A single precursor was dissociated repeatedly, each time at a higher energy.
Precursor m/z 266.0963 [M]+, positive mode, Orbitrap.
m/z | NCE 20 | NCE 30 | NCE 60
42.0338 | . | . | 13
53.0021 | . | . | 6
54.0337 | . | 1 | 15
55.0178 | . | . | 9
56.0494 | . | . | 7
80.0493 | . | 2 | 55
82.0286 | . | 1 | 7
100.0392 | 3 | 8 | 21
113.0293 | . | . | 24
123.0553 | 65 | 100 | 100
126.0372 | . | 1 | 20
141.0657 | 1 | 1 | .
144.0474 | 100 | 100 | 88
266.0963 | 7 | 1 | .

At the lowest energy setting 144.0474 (C6H10NOS+) is the base peak; at the highest, 123.0553 (C6H7N2O+) is.
Give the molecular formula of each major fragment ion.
144.0474 C6H10NOS+; 126.0372 C6H8NS+; 123.0553 C6H7N2O+; 113.0293 C5H7NS+
So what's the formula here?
C12H16N3O2S+
Give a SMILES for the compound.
Cc1ncc(C[n+]2csc(CCO)c2C)c(=O)[nH]1
Name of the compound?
Oxythiamine
